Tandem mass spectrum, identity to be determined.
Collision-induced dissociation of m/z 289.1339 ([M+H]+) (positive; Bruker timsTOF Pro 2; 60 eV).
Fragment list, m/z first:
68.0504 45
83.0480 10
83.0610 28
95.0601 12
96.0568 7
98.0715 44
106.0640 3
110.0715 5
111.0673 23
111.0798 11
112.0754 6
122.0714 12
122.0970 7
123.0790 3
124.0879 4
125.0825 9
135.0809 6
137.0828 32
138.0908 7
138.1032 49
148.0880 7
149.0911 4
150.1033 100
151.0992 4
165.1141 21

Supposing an [M+H]+ ion, M works out to 289.1339 - 1.0073 = 288.1266 Da.
Accurate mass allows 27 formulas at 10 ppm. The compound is C11H20N4O3S (+3.5 ppm, 4 rings plus double bonds).
Fragment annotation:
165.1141 C8H13N4+, loss of C3H8O3S
150.1033 C8H12N3+, loss of C3H9NO3S
138.1032 C7H12N3+, loss of C4H9NO3S
137.0828 C6H9N4+, loss of C5H12O3S
125.0825 C5H9N4+, loss of C6H12O3S
122.0714 C6H8N3+, loss of C5H13NO3S
98.0715 C4H8N3+, loss of C7H13NO3S
95.0601 C5H7N2+, loss of C6H14N2O3S
68.0504 C4H6N+, loss of C7H15N3O3S
The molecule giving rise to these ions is CCc1nc2n(n1)CCCC2NS(=O)(=O)CCOC (C11H20N4O3S).
